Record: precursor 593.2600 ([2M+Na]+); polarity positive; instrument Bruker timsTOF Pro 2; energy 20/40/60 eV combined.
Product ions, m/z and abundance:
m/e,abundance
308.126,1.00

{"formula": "C17H19NO3", "fragments": "308.126 C17H19NNaO3+", "rdbe": "9"}
